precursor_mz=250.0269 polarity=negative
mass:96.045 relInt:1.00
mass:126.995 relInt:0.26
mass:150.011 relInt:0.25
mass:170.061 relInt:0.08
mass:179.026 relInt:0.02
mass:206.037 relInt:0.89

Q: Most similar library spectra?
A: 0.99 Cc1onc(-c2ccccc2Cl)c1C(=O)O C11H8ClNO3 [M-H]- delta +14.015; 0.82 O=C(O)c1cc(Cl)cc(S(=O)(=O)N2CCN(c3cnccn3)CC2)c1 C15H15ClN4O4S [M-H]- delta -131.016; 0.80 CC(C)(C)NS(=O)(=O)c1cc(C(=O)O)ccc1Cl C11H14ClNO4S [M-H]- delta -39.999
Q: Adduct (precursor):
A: [M-H]-
Q: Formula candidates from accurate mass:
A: C10H12ClF2NS (-2.1 ppm), C11H10NO4P (-2.3 ppm), C12H10ClNO3 (-3.0 ppm); 12 CHNOPSFCl formulas within 5 ppm
Q: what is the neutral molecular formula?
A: C12H10ClNO3
Q: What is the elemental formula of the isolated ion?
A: C12H9ClNO3-
Q: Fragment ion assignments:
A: 206.037 C11H9ClNO-, 170.061 C11H8NO-, 150.011 C8H5ClN-, 96.045 C5H6NO-
Q: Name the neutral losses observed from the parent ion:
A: CO2 (carbon dioxide) to 206.037
Q: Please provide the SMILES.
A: CCc1onc(-c2ccccc2Cl)c1C(=O)O
Q: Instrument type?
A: Orbitrap ID-X
Q: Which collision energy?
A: NCE 20%
